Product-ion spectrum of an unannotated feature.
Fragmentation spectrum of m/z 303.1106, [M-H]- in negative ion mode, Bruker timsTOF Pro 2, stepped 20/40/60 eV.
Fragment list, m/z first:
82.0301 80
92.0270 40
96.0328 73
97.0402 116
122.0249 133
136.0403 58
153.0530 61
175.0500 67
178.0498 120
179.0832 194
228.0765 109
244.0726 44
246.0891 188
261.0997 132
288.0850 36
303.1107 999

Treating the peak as [M-H]- leaves a neutral of 303.1106 + 1.0073 = 304.1179 Da.
Searched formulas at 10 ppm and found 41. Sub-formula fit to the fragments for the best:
C11H17FN4O5 -1.4 ppm, 100%
C14H16N4O4 +2.4 ppm, 100%
C13H19F2N2O2P +8.7 ppm, 100%
Tie-break: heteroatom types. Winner C14H16N4O4 (+2.4 ppm, RDBE 9); runner-up C11H17FN4O5 needs more element kinds.
Going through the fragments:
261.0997 C12H13N4O3-, loss of C2H2O
179.0832 C9H11N2O2-, loss of C5H4N2O2
178.0498 C9H8NO3-, loss of C5H7N3O
122.0249 C6H4NO2-, loss of C8H11N3O2
97.0402 C4H5N2O-, loss of C10H10N2O3
ID: Cc1cc(NC(=O)N(C)C(C)c2cccc([N+](=O)[O-])c2)no1  FORMULA: C14H16N4O4
